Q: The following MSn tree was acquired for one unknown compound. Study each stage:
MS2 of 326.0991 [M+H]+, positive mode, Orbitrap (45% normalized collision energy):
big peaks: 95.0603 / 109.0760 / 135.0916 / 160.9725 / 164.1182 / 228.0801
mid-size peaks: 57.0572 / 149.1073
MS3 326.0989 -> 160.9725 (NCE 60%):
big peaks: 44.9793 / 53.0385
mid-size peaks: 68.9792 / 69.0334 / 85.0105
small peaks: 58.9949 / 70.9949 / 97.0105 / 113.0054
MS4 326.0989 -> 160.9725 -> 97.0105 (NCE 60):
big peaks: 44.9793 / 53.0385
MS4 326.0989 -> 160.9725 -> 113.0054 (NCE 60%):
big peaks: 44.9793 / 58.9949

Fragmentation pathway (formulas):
C14H20N3O2S2+ -(C9H15N3)-> C5H5O2S2+ -(O2S)-> C5H5S+
C14H20N3O2S2+ -(C9H15N3)-> C5H5O2S2+ -(OS)-> C5H5OS+
Formula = C14H19N3O2S2
Smiles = Cc1ccc(S(=O)(=O)N2CCCC(c3ccn(C)n3)C2)s1
